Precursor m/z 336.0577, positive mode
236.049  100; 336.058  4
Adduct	[M+H]+
Formula	C13H13N5O2S2
Groups	amide; thioether; furan; thiazole
Smiles	CCn1c(SCC(=O)Nc2nccs2)nnc1-c1ccco1
Instrument	Orbitrap ID-X
Collision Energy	15% (normalized)
